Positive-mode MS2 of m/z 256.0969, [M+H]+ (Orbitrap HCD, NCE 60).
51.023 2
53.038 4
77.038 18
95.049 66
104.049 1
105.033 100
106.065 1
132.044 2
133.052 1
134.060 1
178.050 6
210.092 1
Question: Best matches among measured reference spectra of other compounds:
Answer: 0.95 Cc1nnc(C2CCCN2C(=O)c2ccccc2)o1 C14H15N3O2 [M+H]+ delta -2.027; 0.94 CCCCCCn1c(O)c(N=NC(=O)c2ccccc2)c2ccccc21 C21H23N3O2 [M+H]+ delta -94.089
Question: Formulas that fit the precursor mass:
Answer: C15H13NO3 (+0.3 ppm), C7H15ClFN5O2 (-0.8 ppm), C7H17N3O5S (+2.9 ppm), C9H19Cl2N3O (-3.5 ppm); 12 CHNOPSFCl formulas within 5 ppm
Question: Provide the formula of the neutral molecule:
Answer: C15H13NO3
Question: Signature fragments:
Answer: 105.033 = benzoyl, 77.038 = phenyl
Question: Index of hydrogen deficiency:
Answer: 10
Question: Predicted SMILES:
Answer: O=C(c1ccccc1)c1ccc2n1CCC2C(=O)O
Question: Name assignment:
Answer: Ketorolac
